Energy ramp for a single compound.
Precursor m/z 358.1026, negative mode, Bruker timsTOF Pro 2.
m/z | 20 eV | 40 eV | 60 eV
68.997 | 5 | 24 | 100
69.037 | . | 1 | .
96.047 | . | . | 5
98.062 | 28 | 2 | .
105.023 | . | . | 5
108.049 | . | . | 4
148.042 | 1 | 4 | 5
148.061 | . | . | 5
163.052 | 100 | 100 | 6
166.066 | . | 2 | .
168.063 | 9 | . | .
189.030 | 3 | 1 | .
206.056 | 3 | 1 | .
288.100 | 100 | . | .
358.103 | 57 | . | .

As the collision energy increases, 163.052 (C8H7N2O2-) gives way to 68.997 (CF3-) as the dominant ion.
Adduct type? [M-H]-
Formula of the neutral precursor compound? C15H16F3N3O4
Q: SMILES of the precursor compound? Cc1occc1-c1cc(NC(=O)N2CCC(O)(C(F)(F)F)CC2)no1
